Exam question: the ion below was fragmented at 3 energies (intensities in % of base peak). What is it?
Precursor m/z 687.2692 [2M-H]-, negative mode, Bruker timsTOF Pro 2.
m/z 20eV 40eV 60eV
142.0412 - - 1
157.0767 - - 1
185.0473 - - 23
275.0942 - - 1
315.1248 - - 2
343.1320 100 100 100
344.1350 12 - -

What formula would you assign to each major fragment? 343.1320 C19H15N6O-; 185.0473 C9H5N4O-. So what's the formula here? C19H16N6O. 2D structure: O=C(Nc1cccc(-c2nnc[nH]2)c1)c1cccc(Cn2ccnc2)c1.
